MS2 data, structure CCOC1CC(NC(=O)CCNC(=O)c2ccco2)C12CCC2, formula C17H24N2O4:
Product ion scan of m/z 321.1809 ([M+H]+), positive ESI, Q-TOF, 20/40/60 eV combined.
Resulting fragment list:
mz | I(rel) | Ion
--- | --- | ---
67.055 | 0.02 | C5H7+
77.039 | 0.10 | C6H5+
83.086 | 0.02 | C6H11+
91.054 | 0.08 | C7H7+
93.070 | 0.13 | C7H9+
95.013 | 1.00 | C5H3O2+
110.097 | 0.17 | C7H12N+
111.081 | 0.04 | C7H11O+
112.040 | 0.12 | C5H6NO2+
124.040 | 0.37 | C6H6NO2+
139.112 | 0.04 | C9H15O+
156.139 | 0.19 | C9H18NO+
166.050 | 0.68 | C8H8NO3+
210.149 | 0.05 | C12H20NO2+
321.181 | 0.16 | C17H25N2O4+
